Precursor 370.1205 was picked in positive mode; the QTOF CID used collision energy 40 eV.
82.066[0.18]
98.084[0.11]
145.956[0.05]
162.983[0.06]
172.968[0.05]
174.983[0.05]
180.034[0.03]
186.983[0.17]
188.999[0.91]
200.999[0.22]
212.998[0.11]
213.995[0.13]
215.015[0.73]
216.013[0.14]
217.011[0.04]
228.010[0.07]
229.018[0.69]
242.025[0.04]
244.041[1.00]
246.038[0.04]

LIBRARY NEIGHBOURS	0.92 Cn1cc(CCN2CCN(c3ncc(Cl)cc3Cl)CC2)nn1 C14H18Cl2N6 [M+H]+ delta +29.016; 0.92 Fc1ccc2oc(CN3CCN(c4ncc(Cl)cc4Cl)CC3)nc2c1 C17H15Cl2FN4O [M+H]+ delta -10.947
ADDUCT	[M+H]+
FORMULA	C16H21Cl2N5O
SMILES	CC(C)(C)c1nc(CN2CCN(c3ncc(Cl)cc3Cl)CC2)no1
